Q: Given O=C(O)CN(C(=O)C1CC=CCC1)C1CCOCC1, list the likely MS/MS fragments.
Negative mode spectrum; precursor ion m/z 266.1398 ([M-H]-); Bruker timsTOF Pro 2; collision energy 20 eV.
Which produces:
138.092: 0.13 | 141.079: 0.02 | 142.087: 0.06 | 158.082: 0.66 | 174.128: 0.04 | 192.139: 0.05 | 222.150: 1.00 | 266.141: 0.90
